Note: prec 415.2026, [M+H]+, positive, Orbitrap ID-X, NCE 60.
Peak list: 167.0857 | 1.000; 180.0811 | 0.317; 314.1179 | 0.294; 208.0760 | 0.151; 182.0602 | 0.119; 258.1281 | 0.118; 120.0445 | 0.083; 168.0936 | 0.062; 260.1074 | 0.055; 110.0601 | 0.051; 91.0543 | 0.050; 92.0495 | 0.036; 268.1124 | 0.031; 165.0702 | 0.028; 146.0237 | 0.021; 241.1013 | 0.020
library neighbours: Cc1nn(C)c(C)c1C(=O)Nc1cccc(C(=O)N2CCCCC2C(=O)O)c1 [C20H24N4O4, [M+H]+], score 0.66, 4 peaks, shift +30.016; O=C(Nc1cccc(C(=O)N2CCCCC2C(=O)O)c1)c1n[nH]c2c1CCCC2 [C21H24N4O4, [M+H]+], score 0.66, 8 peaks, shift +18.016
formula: C26H26N2O3
rdbe: 15
smiles: c1ccc(NC(=O)C(c2ccccc2)c2ccccc2)cc1C(=O)NCC1CCCO1
